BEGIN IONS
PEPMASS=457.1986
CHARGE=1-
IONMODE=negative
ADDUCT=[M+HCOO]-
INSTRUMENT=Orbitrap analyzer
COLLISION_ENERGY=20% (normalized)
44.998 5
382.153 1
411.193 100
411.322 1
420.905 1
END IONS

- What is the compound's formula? C23H28N2O5
- Give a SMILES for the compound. C(C)Oc1cc(C(=O)Nc2cccc(N3CCCC3=O)c2)cc(OCC)c1OCC
